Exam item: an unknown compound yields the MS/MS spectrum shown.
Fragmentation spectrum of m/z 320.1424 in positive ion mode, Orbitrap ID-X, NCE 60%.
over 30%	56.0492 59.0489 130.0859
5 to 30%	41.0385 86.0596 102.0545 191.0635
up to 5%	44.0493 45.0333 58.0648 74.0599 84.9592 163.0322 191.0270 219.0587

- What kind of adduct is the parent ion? [M+H]+
- Neutral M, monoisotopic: 319.1354
- What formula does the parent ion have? C16H22N3O2S+
- Note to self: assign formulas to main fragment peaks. 130.0859 C6H12NO2+; 59.0489 C3H7O+; 56.0492 C3H6N+
- Calculated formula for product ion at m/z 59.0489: C3H7O+
- Loss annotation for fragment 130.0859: C10H10N2S
- Anyone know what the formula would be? C16H21N3O2S
- Rings/DBs: 8
- Groups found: amide; thiophene; pyrazole
- SMILES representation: CCOCC(=O)NCCn1nc(-c2cccs2)cc1C1CC1
